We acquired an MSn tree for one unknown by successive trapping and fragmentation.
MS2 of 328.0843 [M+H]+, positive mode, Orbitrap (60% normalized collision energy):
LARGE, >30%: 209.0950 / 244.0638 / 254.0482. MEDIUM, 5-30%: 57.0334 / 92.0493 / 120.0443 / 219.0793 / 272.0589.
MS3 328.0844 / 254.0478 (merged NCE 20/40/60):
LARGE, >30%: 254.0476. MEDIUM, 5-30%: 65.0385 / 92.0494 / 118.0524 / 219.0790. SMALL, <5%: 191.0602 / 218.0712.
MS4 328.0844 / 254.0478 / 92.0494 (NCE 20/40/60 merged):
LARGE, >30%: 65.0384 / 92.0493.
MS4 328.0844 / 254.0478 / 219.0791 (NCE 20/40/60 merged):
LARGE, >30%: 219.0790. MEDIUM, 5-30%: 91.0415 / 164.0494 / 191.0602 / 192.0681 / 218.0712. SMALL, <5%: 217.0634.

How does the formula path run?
C17H15ClN3O2+, minus C3H6O2 gives C14H9ClN3+, minus C8H3ClN2 gives C6H6N+
C17H15ClN3O2+, minus C3H6O2 gives C14H9ClN3+, minus Cl gives C14H9N3+
{"formula": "C17H14ClN3O2", "smiles": "CCC(=O)Nc1ccccc1-c1nc2cc(Cl)ccc2[nH]c1=O"}
